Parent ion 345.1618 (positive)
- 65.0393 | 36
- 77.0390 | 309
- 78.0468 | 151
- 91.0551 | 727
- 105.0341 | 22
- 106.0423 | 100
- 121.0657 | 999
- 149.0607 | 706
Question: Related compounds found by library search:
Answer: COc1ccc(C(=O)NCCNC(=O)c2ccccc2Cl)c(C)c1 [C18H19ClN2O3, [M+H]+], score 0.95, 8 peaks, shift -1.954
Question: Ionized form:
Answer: [M+H]+
Question: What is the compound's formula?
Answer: C19H21FN2O3
Question: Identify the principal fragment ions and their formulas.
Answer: 78.0468 C6H6+; 77.0390 C6H5+
Question: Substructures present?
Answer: amide, methoxy, benzene ring, aryl fluoride
Question: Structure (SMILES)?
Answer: COc1ccc(C(=O)NCCNC(=O)Cc2ccc(F)cc2)c(C)c1
Question: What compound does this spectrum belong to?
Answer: 2-(4-fluorophenyl)-N-{2-[(4-methoxy-2-methylphenyl)formamido]ethyl}acetamide
Question: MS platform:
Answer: Bruker timsTOF Pro 2
Question: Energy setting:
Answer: 60 eV
Question: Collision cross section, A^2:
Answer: 188.2
